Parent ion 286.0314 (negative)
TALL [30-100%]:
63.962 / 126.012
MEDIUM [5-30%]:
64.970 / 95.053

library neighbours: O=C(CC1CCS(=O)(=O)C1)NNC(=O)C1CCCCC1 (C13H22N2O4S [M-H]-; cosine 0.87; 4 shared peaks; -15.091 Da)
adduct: [M-H]-
formula: C12H14ClNO3S
fragments: 126.012 C6H5ClN-; 64.970 HO2S-; 63.962 O2S-
groups: amide; sulfone; benzene ring; aryl chloride
smiles: O=C(CC1CCS(=O)(=O)C1)Nc1cccc(Cl)c1
instrument: Bruker timsTOF Pro 2
collision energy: 60 eV
ccs: 165.1
